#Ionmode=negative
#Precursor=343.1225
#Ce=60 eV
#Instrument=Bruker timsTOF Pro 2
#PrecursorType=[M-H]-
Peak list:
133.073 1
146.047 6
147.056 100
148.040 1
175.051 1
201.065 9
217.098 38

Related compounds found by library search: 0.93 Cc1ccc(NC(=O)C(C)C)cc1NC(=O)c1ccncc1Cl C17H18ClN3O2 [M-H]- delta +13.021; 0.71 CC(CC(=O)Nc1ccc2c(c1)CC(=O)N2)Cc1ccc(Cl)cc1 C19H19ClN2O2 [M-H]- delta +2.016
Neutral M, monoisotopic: 344.1292
What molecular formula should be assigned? C19H21ClN2O2
Substance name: 2-chloro-3-methyl-N-[2-methyl-5-(2-methylpropanamido)phenyl]benzamide
Tentative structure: Cc1cccc(C(=O)Nc2cc(NC(=O)C(C)C)ccc2C)c1Cl
